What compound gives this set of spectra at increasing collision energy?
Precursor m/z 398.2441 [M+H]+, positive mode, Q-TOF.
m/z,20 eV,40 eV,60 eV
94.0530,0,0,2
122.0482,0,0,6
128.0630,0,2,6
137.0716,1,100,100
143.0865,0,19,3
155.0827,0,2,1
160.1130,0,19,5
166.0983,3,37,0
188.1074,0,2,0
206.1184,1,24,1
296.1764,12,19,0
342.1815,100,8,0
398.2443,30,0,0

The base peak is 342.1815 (C19H24N3O3+) when the collision energy is low and 137.0716 (C7H9N2O+) when it is high.
Formula	C23H31N3O3
Name	1-[1-tert-butyl-5-(propan-2-yl)-1H-pyrazole-3-carbonyl]-4-phenylpiperidine-4-carboxylic acid
Smiles	CC(C)c1cc(C(=O)N2CCC(C(=O)O)(c3ccccc3)CC2)nn1C(C)(C)C
